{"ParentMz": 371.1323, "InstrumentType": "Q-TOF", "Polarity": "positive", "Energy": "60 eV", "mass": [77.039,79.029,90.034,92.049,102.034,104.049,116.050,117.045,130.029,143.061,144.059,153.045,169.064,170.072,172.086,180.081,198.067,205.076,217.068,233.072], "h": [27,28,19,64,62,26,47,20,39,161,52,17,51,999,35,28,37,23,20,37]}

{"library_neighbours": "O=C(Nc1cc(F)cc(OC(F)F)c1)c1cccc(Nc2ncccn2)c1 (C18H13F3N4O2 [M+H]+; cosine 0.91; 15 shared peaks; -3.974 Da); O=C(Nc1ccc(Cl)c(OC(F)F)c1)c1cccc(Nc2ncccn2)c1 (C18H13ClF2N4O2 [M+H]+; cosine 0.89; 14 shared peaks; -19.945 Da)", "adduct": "[M+H]+", "neutral_mass": "370.1241", "formula": "C19H16F2N4O2", "fragments": "172.086 C10H10N3+, 170.072 C10H8N3+, 130.029 C8H4NO+, 116.050 C8H6N+, 102.034 C7H4N+, 92.049 C6H6N+", "diagnostic_ions": "77.039 = phenyl", "smiles": "Cc1ccc(NC(=O)c2cccc(Nc3ncccn3)c2)cc1OC(F)F"}
